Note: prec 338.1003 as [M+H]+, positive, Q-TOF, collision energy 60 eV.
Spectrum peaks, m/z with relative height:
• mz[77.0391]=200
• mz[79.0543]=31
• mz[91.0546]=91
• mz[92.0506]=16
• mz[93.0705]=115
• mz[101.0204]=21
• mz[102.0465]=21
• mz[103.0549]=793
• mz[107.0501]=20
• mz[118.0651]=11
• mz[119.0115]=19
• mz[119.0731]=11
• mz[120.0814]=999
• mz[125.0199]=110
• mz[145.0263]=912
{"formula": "C17H14F3NO3", "smiles": "O=C(Cc1cc(F)c(F)cc1F)NC(Cc1ccccc1)C(=O)O"}
